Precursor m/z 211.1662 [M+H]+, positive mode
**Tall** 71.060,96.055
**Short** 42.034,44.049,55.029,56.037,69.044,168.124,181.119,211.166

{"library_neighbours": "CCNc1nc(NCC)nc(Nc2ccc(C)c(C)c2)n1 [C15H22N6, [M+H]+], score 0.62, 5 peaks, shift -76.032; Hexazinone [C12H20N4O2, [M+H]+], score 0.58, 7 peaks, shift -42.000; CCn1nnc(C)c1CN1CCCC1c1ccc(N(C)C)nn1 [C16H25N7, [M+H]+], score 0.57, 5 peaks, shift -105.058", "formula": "C9H18N6", "class": "Organonitrogen compounds / Amines", "name": "altretamine", "smiles": "CN(C)c1nc(N(C)C)nc(N(C)C)n1", "instrument": "Orbitrap ID-X", "collision_energy": "NCE 60%"}
